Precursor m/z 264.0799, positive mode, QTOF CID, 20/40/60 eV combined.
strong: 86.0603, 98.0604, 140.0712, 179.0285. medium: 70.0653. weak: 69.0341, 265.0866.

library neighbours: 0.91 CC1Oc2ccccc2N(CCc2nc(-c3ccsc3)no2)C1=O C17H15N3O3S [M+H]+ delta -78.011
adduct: [M+H]+
candidate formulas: C12H13N3O2S (-0.9 ppm), C7H13F4N3OS (+4.1 ppm), C7H16F3N3S2 (-4.4 ppm), C9H12ClF2N5 (-8.8 ppm); 31 CHNOPSFCl formulas within 10 ppm
formula: C12H13N3O2S
fragments: 179.0285 C8H7N2OS+; 98.0604 C5H8NO+; 86.0603 C4H8NO+
smiles: O=C1CCCN1CCc1nc(-c2ccsc2)no1
